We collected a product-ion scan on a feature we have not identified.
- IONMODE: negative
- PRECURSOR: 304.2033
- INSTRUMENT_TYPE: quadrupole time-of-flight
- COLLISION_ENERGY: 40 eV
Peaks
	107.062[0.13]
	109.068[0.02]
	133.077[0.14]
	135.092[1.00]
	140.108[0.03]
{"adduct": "[M-H]-", "formula": "C17H27N3O2", "smiles": "CCc1ncnc(CC)c1C(=O)NCC1CCCC(CO)C1"}
